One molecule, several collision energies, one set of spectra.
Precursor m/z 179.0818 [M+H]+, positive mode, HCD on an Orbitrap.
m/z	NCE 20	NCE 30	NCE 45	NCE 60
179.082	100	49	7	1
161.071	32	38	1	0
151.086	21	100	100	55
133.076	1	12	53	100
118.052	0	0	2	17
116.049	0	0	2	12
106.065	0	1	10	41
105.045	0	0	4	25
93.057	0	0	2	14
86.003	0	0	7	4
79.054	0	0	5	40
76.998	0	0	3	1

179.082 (C9H11N2O2+) rules the low-energy spectrum, and 133.076 (C8H9N2+) rules the high-energy one.
Question: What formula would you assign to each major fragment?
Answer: 161.071 C9H9N2O+; 151.086 C8H11N2O+; 133.076 C8H9N2+; 118.052 C7H6N2+; 116.049 C8H6N+; 106.065 C7H8N+; 105.045 C6H5N2+; 93.057 C6H7N+
Question: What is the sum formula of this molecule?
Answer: C9H10N2O2
Question: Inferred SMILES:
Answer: O=C(O)c1ccc2c(n1)CCCN2
